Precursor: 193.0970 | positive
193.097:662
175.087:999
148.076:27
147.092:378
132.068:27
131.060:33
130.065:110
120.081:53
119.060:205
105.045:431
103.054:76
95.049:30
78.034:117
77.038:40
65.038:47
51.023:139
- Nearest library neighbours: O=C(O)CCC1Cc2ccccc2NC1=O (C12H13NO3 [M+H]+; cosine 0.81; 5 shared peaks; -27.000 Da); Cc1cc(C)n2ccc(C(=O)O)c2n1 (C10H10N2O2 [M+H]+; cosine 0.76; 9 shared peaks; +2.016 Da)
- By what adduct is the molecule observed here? [M+H]+
- Neutral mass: 192.0899
- Neutral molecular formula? C10H12N2O2
- For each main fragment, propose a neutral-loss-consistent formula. 175.087 C10H11N2O+, 147.092 C9H11N2+, 119.060 C7H7N2+, 105.045 C6H5N2+, 78.034 C5H4N+
- Any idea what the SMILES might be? C1CCCc2cc(C(=O)O)c(N)nc21
- Which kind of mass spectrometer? Orbitrap ID-X, MSn scans merged into one pseudo-MS2
- Collision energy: stepped or merged NCE 20/40/45/60
